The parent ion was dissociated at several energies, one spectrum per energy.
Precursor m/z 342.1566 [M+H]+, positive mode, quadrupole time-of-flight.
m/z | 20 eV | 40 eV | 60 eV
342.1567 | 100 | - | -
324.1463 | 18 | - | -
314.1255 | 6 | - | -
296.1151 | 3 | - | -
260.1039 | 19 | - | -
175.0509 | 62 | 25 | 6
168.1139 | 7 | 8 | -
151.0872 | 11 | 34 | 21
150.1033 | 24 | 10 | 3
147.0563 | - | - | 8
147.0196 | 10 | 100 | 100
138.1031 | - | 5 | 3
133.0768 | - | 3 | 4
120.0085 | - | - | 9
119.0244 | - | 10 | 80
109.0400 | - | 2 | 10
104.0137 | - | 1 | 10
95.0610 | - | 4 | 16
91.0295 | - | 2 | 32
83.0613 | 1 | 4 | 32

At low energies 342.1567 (C17H20N5O3+) dominates the spectrum; 147.0196 (C7H3N2O2+) does so at high energies.
Question: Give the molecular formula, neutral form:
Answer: C17H19N5O3
Question: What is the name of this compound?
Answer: 3-ethyl-N-[(2S,3S)-2-(1-methyl-1H-pyrazol-5-yl)oxolan-3-yl]-[1,2]oxazolo[5,4-b]pyridine-5-carboxamide
Question: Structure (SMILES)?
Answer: CCc1noc2ncc(C(=O)NC3CCOC3c3ccnn3C)cc12
